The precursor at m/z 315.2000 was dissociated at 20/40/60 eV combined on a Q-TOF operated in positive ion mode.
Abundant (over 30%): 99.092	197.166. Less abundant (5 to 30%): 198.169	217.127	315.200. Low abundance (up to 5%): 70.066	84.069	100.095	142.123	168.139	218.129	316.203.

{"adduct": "[M+H]+", "neutral_mass": "314.1918", "formula": "C15H24F2N4O", "precursor_ion": "C15H25F2N4O+", "fragments": "217.127 C9H15F2N4+, 197.166 C11H21N2O+, 99.092 C5H11N2+", "smiles": "CCC(C)CC(=O)N1CCN(Cc2nccn2C(F)F)CC1"}
